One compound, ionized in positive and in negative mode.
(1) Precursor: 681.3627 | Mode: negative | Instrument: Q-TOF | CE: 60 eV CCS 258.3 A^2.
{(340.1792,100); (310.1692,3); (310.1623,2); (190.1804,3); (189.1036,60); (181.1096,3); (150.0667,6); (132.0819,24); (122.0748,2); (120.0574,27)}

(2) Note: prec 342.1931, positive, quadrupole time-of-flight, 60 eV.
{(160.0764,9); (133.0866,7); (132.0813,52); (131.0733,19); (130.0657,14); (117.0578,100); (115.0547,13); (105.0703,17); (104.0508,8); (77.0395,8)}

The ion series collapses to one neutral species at 341.1850 from 681.3627 as [2M-H]-; 341.1858 from 342.1931 as [M+H]+.
Question: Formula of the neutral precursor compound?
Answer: C18H23N5O2
Question: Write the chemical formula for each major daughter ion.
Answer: from the [M+H]+ precursor, 132.0813 C9H10N+; 131.0733 C9H9N+; 130.0657 C9H8N+; 117.0578 C8H7N+; 115.0547 C9H7+
Question: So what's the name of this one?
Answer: 6-cyclopropyl-N,2-dimethyl-N-{[(2S,3S)-3-(1H-1,2,4-triazol-5-yl)oxolan-2-yl]methyl}pyridine-3-carboxamide
Question: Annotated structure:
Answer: Cc1nc(C2CC2)ccc1C(=O)N(C)CC1OCCC1c1ncn[nH]1
